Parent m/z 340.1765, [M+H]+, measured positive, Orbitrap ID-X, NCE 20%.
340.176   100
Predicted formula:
C18H21N5O2
